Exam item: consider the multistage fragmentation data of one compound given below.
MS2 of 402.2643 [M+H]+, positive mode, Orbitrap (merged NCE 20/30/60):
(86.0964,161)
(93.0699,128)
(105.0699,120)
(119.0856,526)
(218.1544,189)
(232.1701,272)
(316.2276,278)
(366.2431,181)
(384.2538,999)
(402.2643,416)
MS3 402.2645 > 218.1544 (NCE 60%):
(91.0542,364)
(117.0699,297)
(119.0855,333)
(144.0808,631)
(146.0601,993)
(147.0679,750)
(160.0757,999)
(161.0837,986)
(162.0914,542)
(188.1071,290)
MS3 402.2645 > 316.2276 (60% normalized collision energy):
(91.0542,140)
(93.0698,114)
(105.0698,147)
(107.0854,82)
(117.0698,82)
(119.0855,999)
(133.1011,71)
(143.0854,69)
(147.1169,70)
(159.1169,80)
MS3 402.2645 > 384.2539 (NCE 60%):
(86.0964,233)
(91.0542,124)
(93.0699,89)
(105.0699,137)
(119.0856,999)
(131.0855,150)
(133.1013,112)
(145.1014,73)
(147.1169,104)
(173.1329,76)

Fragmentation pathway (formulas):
C24H36NO4+ -(C4H6O2)-> C20H30NO2+
C24H36NO4+ -(H2O)-> C24H34NO3+
1. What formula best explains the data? C24H35NO4
2. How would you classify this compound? Isoindolines
3. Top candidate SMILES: CC1=CC2C=C(C)C(C)C3C(CC(C)C)NC(=O)C23OC(=O)C=CCC(O)CC1
